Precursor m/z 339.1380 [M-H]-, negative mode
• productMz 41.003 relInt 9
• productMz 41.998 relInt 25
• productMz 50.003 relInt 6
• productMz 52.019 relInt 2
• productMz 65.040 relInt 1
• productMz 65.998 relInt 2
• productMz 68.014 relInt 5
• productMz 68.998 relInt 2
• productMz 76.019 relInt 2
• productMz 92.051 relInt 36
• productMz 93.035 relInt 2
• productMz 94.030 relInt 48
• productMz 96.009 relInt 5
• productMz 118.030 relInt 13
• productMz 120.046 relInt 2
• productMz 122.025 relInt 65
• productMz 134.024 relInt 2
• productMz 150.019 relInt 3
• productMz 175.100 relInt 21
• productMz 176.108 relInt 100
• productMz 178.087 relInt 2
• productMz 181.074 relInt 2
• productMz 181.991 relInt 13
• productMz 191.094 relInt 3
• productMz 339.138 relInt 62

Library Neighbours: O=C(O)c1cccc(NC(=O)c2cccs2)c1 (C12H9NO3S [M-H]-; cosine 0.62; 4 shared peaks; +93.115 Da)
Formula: C16H24N2O4S
Precursor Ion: C16H23N2O4S-
Fragments: 176.108 C11H14NO-; 175.100 C11H13NO-; 118.030 C7H4NO-; 92.051 C6H6N-; 41.998 CNO-
Smiles: C(NS(=O)(=O)c1ccc(NC(=O)C(C)(C)C)cc1)C1CCCO1
Name: 2,2-dimethyl-N-(4-{[(tetrahydro-2-furanylmethyl)amino]sulfonyl}phenyl)propanamide
Instrument: Orbitrap ID-X, MSn scans merged into one pseudo-MS2
Collision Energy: merged NCE 20/40/60
